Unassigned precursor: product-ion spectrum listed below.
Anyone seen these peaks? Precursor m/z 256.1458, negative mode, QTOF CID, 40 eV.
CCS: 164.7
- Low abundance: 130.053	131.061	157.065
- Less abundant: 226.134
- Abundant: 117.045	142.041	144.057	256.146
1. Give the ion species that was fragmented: [M-H]-
2. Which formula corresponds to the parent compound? C15H19N3O
3. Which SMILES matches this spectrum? c1ccc2c(NCCCC3CCOC3)ncnc2c1
